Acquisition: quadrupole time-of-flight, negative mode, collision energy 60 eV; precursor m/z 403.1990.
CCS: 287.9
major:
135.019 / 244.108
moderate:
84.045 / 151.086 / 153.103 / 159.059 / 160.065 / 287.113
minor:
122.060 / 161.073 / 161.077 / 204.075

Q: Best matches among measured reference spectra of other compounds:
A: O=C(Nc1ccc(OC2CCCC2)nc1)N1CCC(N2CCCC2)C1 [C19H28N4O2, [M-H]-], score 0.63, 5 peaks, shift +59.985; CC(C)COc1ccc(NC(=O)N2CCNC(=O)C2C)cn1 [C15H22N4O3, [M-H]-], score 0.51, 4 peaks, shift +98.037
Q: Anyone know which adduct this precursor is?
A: [M+HCOO]-
Q: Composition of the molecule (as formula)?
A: C19H26N4O3
Q: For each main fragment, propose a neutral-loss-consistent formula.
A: 161.073 C9H9N2O-, 160.065 C9H8N2O-, 159.059 C9H7N2O-, 153.103 C8H13N2O-, 135.019 C6H3N2O2-, 122.060 C7H8NO-, 84.045 C4H6NO-
Q: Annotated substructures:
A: lactam, urea, pyridine, pyrrolidine
Q: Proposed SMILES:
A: O=C(Nc1ccc(OC2CCCC2)nc1)N1CCC(N2CCCC2=O)C1
Q: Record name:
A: N-[6-(cyclopentyloxy)pyridin-3-yl]-2-oxo-[1,3'-bipyrrolidine]-1'-carboxamide
